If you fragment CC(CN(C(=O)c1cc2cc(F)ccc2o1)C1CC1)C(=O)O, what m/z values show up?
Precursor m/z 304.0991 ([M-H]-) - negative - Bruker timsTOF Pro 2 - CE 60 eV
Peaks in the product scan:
INTENSE [30-100%]	135.0254 [C8H4FO-] / 115.0189 [C8H3O-]
FAINT [0-5%]	87.0238 [C7H3-]
Collision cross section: 173.5
